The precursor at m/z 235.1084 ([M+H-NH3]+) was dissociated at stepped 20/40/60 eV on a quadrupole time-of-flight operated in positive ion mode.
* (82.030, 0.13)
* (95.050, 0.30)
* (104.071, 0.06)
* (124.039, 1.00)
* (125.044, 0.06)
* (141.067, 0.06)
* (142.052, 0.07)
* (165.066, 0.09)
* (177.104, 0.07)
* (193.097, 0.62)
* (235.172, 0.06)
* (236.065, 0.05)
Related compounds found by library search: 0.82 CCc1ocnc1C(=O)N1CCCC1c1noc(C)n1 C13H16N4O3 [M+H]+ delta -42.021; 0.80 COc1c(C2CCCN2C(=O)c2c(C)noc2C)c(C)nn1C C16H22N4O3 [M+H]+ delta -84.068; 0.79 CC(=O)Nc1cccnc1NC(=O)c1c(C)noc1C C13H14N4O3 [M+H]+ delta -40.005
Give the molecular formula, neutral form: C12H17N3O3
Canonical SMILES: n1c(C)oc(C)c1C(=O)NC1(CC(N)=O)CCC1
